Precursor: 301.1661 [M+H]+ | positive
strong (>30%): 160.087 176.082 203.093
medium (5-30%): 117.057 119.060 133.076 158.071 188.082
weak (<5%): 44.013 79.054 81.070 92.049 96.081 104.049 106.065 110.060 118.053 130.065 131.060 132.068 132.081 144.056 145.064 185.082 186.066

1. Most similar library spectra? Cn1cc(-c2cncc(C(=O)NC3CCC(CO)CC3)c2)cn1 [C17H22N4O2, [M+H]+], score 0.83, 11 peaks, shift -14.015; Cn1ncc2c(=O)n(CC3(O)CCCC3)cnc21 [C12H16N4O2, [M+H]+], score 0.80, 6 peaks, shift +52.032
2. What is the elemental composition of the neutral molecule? C16H20N4O2
3. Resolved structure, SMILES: Cn1cc(-c2cncc(C(=O)NC3CCC(O)CC3)c2)cn1
4. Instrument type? Orbitrap ID-X
5. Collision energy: NCE 60%
